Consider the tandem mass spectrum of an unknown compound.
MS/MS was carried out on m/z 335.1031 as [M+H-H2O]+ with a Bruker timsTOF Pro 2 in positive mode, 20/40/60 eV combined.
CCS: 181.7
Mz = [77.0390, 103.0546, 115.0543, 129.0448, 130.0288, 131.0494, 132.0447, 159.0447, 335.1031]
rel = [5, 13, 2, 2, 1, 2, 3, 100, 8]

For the [M+H-H2O]+ case the neutral comes to 335.1031 + 17.0033 = 352.1064 Da.
Within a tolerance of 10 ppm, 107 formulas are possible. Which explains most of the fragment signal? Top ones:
C12H16N8O3S -0.6 ppm, 100%
C19H16N2O5 +1.3 ppm, 100%
C16H17FN2O6 -1.9 ppm, 100%
Parsimony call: C19H16N2O5 (+1.3 ppm, RDBE 13) beats C12H16N8O3S, which covers the fragments equally but needs more heteroatom kinds.
Reading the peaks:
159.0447 C10H7O2+, loss of C9H8N2O2
132.0447 C8H6NO+, loss of C11H9NO3
103.0546 C8H7+, loss of C11H8N2O4
77.0390 C6H5+, loss of C13H10N2O4; phenyl
Bond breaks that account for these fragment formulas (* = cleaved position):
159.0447 *C(=O)c1oc2ccccc2c1C
132.0447 *CC(=O)Nc1ccccc1*
77.0390 *c1ccccc1*
These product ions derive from Cc1c(C(=O)OCC(=O)Nc2ccccc2C(N)=O)oc2ccccc12, molecular formula C19H16N2O5.
